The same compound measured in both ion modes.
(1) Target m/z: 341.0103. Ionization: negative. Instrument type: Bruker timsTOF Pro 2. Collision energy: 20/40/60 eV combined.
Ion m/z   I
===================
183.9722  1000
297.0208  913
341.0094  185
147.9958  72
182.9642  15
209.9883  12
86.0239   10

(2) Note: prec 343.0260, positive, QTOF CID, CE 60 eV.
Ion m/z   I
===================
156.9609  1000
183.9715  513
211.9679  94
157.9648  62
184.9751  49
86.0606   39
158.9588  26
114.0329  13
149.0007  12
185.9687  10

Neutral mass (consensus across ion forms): 342.0176 from 341.0103 as [M-H]-, 342.0187 from 343.0260 as [M+H]+
- Candidate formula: C14H12Cl2N2O4
- Determine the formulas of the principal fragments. from the [M+H]+ precursor, 211.9679 C9H4Cl2NO+, 183.9715 C8H4Cl2N+, 86.0606 C4H8NO+
- Propose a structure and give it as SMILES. O=C(O)C1COCCN1C(=O)c1[nH]c2ccc(Cl)cc2c1Cl
